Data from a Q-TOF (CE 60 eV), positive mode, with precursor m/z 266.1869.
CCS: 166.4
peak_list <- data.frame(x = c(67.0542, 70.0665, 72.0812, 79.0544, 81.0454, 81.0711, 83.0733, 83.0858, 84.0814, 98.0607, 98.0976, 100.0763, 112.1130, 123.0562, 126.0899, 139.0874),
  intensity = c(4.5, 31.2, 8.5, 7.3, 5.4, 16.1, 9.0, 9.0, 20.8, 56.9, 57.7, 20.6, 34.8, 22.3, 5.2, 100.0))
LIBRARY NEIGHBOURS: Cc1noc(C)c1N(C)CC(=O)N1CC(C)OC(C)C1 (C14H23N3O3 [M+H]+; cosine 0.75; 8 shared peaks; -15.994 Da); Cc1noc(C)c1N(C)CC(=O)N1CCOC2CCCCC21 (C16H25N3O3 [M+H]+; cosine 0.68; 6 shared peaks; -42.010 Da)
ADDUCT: [M+H]+
CANDIDATE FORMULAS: C7H23N9S (-0.3 ppm), C11H24FN3O3 (-2.1 ppm), C14H23N3O2 (+2.2 ppm), C7H20FN9O (+8.1 ppm); 7 CHNOPSFCl formulas within 10 ppm
FORMULA: C14H23N3O2
FRAGMENTS: 139.0874 C7H11N2O+; 123.0562 C6H7N2O+; 112.1130 C7H14N+; 100.0763 C5H10NO+; 98.0976 C6H12N+; 98.0607 C5H8NO+; 84.0814 C5H10N+; 70.0665 C4H8N+
SMILES: Cc1noc(C)c1N(C)CC(=O)N1CCCCC1C
